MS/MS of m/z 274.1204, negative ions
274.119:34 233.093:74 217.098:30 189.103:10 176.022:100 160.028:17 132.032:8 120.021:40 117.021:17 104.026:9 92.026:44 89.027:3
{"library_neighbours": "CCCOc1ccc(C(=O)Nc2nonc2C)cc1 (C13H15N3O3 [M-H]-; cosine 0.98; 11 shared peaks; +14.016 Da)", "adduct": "[M-H]-", "candidate_formulas": "C11H18FN3O4 (-1.7 ppm), C14H17N3O3 (+2.5 ppm), C12H19F2N3S (+3.3 ppm), C8H18N7O2P (+6.2 ppm), C11H21N3O3S (-9.8 ppm); 17 CHNOPSFCl formulas within 10 ppm", "formula": "C14H17N3O3", "fragments": "117.021 C7H3NO-", "groups": "amide; benzene ring", "smiles": "Cc1nonc1NC(=O)c1ccc(OCC(C)C)cc1", "instrument": "Bruker timsTOF Pro 2", "collision_energy": "stepped 20/40/60 eV", "ccs": "172.9"}
